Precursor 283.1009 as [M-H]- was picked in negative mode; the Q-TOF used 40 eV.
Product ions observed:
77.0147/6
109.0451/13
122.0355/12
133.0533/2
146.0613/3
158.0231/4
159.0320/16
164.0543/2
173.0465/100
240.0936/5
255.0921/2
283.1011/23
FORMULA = C15H13FN4O
SMILES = Cc1nc2ccc(NC(=O)c3ccc(F)c(C)c3)cn2n1
